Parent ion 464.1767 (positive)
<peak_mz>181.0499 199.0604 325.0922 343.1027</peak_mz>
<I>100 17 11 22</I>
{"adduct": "[M+NH4]+", "candidate_formulas": "C14H23FN10O2S2 (-0.5 ppm), C19H26O12 (+1.0 ppm), C11H24F2N10O3S2 (-3.0 ppm); 136 CHNOPSFCl formulas within 5 ppm", "formula": "C19H26O12", "fragments": "343.1027 C15H19O9+; 199.0604 C9H11O5+; 181.0499 C9H9O4+", "rdbe": "7", "class": "Tannins / Hydrolyzable tannins", "smiles": "COc1cc(C(=O)OCC2OC(OC(C)(C)C(=O)O)C(O)C(O)C2O)cc(OC)c1O", "instrument": "Orbitrap ID-X", "collision_energy": "NCE 20"}
